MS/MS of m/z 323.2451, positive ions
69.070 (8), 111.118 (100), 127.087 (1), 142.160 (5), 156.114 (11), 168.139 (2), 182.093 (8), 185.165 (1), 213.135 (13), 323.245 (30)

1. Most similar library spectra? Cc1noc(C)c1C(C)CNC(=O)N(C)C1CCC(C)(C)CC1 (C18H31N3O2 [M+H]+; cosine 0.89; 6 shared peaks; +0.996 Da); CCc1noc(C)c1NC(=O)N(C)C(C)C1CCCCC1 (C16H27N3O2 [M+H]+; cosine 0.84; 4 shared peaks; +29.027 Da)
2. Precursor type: [M+H]+
3. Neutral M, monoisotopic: 322.2369
4. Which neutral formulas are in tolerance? C17H30N4O2 (+2.9 ppm), C16H34O6 (+7.1 ppm), C10H27FN10O (+7.7 ppm), C22H30N2 (-9.5 ppm); 11 CHNOPSFCl formulas within 10 ppm
5. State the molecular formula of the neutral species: C17H30N4O2
6. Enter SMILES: CC(C)c1noc(CCNC(=O)N(C)C(C)C2CCCCC2)n1
7. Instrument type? Bruker timsTOF Pro 2
8. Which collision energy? 20 eV
9. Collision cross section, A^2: 182.8
